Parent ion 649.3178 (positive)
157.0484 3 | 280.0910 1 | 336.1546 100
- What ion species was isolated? [2M+Na]+
- From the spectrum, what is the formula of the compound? C15H19N7O
- Functional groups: amide; pyrazole; pyrimidine
- Structure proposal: CCC(C)n1nc(NC(=O)c2nc3nccc(C)n3n2)cc1C
- Which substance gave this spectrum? N-[1-(butan-2-yl)-5-methyl-1H-pyrazol-3-yl]-7-methyl-[1,2,4]triazolo[1,5-a]pyrimidine-2-carboxamide
- Instrument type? Bruker timsTOF Pro 2
- Collision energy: 60 eV
- CCS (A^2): 275.4
